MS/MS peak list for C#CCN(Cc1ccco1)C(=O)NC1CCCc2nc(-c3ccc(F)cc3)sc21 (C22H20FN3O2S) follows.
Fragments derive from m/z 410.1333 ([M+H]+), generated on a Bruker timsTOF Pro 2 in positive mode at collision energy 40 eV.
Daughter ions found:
Intense (30-100%) | 275.0655
Moderate (5-30%) | 232.0596	277.0631
